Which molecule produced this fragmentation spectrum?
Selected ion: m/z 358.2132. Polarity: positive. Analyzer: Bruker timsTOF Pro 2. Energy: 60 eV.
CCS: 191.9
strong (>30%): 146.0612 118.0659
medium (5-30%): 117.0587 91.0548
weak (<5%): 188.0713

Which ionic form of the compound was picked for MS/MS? [M+H]+. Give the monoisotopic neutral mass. 357.2052. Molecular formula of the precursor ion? C20H28N3O3+. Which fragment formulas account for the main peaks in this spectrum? 188.0713 C11H10NO2+; 146.0612 C9H8NO+; 118.0659 C8H8N+; 117.0587 C8H7N+; 91.0548 C7H7+. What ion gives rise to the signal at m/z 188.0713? C11H10NO2+. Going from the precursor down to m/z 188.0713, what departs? C9H18N2O. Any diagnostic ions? 91.0548 = benzyl/tropylium. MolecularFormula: C20H27N3O3. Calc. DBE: 9. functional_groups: amide; benzene ring; piperidine. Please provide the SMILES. CC(=O)N1CCc2cc(C(=O)N3CCCC(NC(=O)C(C)C)C3)ccc21. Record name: N-[1-(1-acetyl-2,3-dihydro-1H-indole-5-carbonyl)piperidin-3-yl]-2-methylpropanamide.
